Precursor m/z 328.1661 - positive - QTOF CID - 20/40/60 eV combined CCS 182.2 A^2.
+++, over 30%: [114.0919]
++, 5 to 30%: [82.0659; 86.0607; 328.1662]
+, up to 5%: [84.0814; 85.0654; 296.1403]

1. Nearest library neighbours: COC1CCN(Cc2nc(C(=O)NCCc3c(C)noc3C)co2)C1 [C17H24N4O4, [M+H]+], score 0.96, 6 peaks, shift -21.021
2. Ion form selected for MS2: [M+H]+
3. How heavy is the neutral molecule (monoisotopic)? 327.1583
4. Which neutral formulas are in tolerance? C18H21N3O3 (+1.6 ppm), C14H25F3NO2P (+4.0 ppm), C13H30ClN3S2 (+5.7 ppm), C11H18FN9O2 (+6.3 ppm), C13H27FNO5P (-6.9 ppm); 36 CHNOPSFCl formulas within 10 ppm
5. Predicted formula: C18H21N3O3
6. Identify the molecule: 2-{2-[(3-methoxypyrrolidin-1-yl)methyl]-1,3-oxazole-4-carbonyl}-2,3-dihydro-1H-isoindole
7. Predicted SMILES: COC1CCN(Cc2nc(C(=O)N3Cc4ccccc4C3)co2)C1
